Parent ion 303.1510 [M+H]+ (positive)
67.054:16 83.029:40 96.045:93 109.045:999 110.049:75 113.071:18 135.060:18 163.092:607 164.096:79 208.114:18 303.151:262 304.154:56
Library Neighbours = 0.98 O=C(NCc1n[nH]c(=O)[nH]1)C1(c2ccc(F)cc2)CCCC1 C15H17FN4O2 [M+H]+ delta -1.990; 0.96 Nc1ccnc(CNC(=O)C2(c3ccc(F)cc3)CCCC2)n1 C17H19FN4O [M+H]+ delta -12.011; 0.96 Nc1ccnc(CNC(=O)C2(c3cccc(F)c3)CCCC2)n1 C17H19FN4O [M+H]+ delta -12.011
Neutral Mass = 302.1431
Formula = C17H19FN2O2
Fragments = 163.092 C11H12F+; 109.045 C7H6F+; 96.045 C5H6NO+
Diagnostic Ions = 109.045 = fluorobenzyl
Smiles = Cc1cc(CNC(=O)C2(c3ccccc3F)CCCC2)on1
Instrument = Bruker timsTOF Pro 2
Collision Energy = stepped 20/40/60 eV
Ccs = 169.8
